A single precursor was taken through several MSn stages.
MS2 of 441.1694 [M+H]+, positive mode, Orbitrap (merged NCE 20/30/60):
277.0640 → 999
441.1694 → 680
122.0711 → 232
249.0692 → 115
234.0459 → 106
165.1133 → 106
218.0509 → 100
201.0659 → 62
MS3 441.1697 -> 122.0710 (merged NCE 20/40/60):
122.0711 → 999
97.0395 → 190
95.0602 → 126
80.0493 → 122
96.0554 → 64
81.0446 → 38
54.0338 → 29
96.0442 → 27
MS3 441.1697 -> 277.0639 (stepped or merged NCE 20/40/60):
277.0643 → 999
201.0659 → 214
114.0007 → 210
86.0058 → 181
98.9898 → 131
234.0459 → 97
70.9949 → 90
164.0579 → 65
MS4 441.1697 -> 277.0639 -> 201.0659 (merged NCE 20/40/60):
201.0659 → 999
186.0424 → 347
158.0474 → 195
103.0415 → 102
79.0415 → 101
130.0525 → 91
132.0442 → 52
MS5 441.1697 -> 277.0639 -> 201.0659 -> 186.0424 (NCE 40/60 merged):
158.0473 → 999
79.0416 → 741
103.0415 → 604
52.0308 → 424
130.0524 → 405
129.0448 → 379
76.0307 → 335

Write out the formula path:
C21H25N6O3S+ -(C15H17N3O3S)-> C6H8N3+
C21H25N6O3S+ -(C8H12N4)-> C13H13N2O3S+
Formula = C21H24N6O3S
Smiles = COc1ccc(OC)c(Nc2nc(CC(=O)N3CCN(c4ncccn4)CC3)cs2)c1
